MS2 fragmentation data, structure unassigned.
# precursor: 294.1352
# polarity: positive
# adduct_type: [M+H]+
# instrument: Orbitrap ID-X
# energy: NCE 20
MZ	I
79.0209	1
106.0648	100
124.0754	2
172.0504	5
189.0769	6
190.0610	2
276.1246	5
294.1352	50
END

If [M+H]+ is correct, the neutral compound is 294.1352 - 1.0073 = 293.1279 Da.
5 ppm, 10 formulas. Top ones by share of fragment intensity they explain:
C8H17ClFN9 -0.1 ppm, 93%
C16H15N5O +0.9 ppm, 98%
C13H16FN5O2 -3.0 ppm, 99%
C8H19N7O3S +3.1 ppm, 99%
C14H20N3O2P -4.7 ppm, 94%
Coverage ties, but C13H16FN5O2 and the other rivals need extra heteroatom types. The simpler C16H15N5O is right (+0.9 ppm; RDBE 12).
My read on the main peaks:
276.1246 C16H14N5+, loss of water (H2O)
189.0769 C9H9N4O+, loss of C7H7N
172.0504 C9H6N3O+, loss of C7H10N2
106.0648 C7H8N+, loss of C9H8N4O
Likely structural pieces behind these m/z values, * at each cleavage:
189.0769 *NC(=O)c1cnn(-c2ccccc2)n1
172.0504 *C(=O)c1cnn(-c2ccccc2)n1
106.0648 *C(C)c1ccccn1
With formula C16H15N5O, the structure that explains the spectrum is CC(NC(=O)c1cnn(-c2ccccc2)n1)c1ccccn1.
